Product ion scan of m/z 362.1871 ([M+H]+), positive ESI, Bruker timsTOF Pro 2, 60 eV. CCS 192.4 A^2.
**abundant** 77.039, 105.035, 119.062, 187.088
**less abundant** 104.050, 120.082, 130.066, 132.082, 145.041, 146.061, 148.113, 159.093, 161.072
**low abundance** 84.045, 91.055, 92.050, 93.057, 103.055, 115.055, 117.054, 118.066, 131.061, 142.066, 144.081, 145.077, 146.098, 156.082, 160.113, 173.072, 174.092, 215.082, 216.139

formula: C22H23N3O2
smiles: Cc1cccc2c1N(C(=O)CCCc1nnc(-c3ccccc3)o1)CCC2
